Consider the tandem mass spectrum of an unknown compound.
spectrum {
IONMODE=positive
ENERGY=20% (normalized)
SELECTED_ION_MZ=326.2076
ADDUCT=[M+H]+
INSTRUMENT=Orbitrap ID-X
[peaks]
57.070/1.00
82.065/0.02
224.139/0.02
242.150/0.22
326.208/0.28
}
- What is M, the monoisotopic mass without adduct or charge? 325.2002
- State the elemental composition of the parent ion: C16H28N3O4+
- Can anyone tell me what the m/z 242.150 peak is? C11H20N3O3+
- Molecular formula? C16H27N3O4
- Rings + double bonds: 5
- What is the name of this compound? 1-[1-(2,2-dimethylpropanoyl)piperidin-4-yl]-3-(2-methoxyethyl)imidazolidine-2,4-dione
- Top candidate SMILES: COCCN1C(=O)CN(C2CCN(C(=O)C(C)(C)C)CC2)C1=O
